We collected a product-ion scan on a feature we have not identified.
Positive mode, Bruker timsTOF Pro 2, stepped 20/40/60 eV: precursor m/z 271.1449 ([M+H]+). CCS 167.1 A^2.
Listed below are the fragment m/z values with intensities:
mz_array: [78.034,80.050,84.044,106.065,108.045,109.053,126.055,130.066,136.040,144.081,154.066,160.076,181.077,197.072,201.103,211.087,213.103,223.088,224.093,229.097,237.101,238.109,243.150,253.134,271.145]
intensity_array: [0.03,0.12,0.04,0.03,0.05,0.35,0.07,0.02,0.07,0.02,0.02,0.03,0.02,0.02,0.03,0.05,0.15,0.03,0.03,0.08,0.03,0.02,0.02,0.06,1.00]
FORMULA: C16H18N2O2
SMILES: CCCc1ccccc1NC(=O)c1ccn(C)c(=O)c1
